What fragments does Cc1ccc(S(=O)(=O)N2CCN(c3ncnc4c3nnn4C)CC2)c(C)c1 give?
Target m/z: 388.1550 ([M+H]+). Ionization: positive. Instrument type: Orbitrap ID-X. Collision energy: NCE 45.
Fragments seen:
over 30%: 151.0725 [C5H7N6+] 105.0697 [C8H9+] 123.0802 133.0758 | 5 to 30%: 68.0493 [C4H6N+] 69.0571 [C4H7N+] 218.1150 [C9H12N7+] 164.0804 [C6H8N6+]
